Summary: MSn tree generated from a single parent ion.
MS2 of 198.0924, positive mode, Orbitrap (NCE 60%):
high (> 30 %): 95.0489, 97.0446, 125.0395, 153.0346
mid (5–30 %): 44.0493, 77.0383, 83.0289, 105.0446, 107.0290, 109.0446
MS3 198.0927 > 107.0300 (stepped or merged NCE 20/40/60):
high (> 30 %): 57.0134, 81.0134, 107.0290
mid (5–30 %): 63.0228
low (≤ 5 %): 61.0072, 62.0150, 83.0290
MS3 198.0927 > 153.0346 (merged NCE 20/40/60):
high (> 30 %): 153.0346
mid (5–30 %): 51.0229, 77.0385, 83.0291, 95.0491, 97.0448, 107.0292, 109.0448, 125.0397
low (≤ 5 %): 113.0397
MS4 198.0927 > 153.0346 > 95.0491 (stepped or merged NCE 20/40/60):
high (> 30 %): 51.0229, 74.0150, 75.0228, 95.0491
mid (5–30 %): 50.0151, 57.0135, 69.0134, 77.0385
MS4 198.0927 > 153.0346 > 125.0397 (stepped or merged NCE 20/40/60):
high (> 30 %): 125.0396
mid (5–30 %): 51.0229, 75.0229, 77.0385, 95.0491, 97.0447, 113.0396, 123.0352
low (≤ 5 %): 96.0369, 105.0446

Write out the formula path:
C10H13FNO2+ -(C3H9NO2)-> C7H4F+
C10H13FNO2+ -(C2H7N)-> C8H6FO2+ -(CO)-> C7H6FO+
- Which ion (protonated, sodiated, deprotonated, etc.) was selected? [M+H]+
- From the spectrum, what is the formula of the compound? C10H12FNO2
- Enter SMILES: C(c1cc(C(=O)O)ccc1F)N(C)C
- Name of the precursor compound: 3-[(dimethylamino)methyl]-4-fluorobenzoic acid
